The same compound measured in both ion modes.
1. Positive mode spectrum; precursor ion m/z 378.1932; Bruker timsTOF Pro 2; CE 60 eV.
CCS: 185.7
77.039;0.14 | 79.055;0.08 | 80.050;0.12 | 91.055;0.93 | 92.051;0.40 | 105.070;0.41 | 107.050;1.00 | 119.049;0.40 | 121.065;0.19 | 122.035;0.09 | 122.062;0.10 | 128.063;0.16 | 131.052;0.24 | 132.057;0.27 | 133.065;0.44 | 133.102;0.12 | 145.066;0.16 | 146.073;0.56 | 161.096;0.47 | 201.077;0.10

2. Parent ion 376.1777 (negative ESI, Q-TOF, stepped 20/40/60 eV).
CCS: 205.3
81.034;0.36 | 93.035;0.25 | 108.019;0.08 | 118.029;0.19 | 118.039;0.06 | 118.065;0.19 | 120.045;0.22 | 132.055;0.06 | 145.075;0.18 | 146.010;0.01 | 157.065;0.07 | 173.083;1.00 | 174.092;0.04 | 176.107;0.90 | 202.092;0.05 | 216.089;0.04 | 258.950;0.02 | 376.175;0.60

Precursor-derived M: 377.1859 from 378.1932 as [M+H]+; 377.1850 from 376.1777 as [M-H]-.
- Which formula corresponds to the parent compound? C21H23N5O2
- Exercise: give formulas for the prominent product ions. from the [M+H]+ precursor, 161.096 C11H13O+, 133.065 C9H9O+, 107.050 C7H7O+, 105.070 C8H9+, 91.055 C7H7+
- Connectivity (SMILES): CC1(C)CC(NC(=O)Nc2ccn(Cc3ccncc3)n2)c2ccccc2O1
